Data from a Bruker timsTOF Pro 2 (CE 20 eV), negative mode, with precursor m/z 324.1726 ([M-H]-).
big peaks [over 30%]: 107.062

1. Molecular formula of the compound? C19H23N3O2
2. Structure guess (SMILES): Cc1cnccc1NC(=O)NCc1ccccc1OC1CCCC1
